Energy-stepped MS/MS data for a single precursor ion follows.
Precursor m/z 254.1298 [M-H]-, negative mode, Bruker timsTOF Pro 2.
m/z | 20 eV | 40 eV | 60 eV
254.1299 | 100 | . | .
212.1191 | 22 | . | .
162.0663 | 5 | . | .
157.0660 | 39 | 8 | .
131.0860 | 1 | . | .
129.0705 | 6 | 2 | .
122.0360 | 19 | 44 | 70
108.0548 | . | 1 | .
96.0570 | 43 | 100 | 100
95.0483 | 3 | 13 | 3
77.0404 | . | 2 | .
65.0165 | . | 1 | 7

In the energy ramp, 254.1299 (C15H16N3O-) starts as the base peak and 96.0570 (C4H6N3-) ends as it.
FORMULA: C15H17N3O
SMILES: Cc1cc(NC(=O)CC2CC2c2ccccc2)[nH]n1
